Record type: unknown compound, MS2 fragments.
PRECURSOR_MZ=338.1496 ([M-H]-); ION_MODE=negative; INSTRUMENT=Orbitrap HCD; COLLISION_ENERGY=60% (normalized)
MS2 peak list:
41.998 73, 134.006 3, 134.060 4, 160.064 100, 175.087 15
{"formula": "C19H21N3O3", "smiles": "CN1C(=O)CCc2cc(NC(=O)NCC(O)c3ccccc3)ccc21"}
